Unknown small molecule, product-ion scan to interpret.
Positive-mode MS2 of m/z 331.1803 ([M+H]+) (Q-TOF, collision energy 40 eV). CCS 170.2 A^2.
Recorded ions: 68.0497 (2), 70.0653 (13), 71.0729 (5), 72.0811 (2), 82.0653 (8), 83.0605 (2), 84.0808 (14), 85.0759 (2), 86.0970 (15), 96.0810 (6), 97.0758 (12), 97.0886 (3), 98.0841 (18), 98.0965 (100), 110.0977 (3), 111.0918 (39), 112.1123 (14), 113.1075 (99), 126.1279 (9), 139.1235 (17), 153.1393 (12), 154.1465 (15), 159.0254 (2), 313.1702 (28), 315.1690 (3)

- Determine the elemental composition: C14H26N4O3S
- Resolved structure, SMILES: Cc1cnn(C)c1S(=O)(=O)N1CCN(CC(C)(C)O)CC1C
- Proposed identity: 1-{4-[(1,4-dimethyl-1H-pyrazol-5-yl)sulfonyl]-3-methylpiperazin-1-yl}-2-methylpropan-2-ol
